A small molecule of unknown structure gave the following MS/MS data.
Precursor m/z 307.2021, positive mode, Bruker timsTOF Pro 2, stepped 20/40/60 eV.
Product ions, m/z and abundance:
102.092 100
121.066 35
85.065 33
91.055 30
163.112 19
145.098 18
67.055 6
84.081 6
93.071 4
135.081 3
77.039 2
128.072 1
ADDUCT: [M+H]+
NEUTRAL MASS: 306.1943
PRECURSOR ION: C17H27N2O3+
FRAGMENTS: 163.112 C11H15O+; 121.066 C8H9O+; 102.092 C5H12NO+; 91.055 C7H7+; 85.065 C5H9O+
DIAGNOSTIC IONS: 91.055 = benzyl/tropylium
FORMULA: C17H26N2O3
RDBE: 6
GROUPS: methoxy; urea; benzene ring
SMILES: COc1ccccc1CC(C)(C)NC(=O)NCC1CCCO1
